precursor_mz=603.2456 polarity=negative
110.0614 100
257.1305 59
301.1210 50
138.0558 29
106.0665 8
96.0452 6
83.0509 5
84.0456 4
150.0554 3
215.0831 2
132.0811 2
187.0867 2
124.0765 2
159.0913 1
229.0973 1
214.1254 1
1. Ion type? [2M-H]-
2. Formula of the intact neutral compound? C16H18N2O4
3. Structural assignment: Cc1ccc(N2CCC(NC(=O)C3CC3C(=O)O)C2=O)cc1
4. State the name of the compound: 2-{[1-(4-methylphenyl)-2-oxopyrrolidin-3-yl]carbamoyl}cyclopropane-1-carboxylic acid
5. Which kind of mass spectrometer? Bruker timsTOF Pro 2
6. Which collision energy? 60 eV
7. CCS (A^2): 237.2
